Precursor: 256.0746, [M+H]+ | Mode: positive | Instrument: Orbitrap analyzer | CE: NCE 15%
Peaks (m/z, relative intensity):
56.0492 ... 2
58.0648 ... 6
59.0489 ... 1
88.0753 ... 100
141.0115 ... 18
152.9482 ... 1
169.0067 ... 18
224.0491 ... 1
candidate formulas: C9H15ClFNO4 (-0.2 ppm), C13H9F4N (+0.8 ppm), C10H13N3O3S (-1.7 ppm), C10H10F5NO (-3.7 ppm), C18H9NO (-4.3 ppm); 11 CHNOPSFCl formulas within 5 ppm
formula: C10H13N3O3S
precursor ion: C10H14N3O3S+
groups: amide; lactam; methoxy; thiazole
smiles: c1(C(=O)N2CC(=O)N(CCOC)C2)cscn1
